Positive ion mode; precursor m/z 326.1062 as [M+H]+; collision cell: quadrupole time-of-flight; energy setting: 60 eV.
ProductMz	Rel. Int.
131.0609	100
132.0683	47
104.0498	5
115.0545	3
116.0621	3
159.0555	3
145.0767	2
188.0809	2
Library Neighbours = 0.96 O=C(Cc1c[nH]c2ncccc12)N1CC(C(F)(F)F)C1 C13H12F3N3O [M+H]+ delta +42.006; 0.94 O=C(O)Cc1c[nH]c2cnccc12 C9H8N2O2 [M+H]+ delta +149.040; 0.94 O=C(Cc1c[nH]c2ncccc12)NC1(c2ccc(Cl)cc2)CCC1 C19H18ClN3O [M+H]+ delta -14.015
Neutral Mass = 325.0982
Formula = C18H16ClN3O
Fragments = 132.0683 C8H8N2+, 131.0609 C8H7N2+, 104.0498 C7H6N+
Rdbe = 12
Smiles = O=C(Cc1c[nH]c2ncccc12)N1CCC1c1ccc(Cl)cc1
Name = 1-[2-(4-chlorophenyl)azetidin-1-yl]-2-{1H-pyrrolo[2,3-b]pyridin-3-yl}ethan-1-one
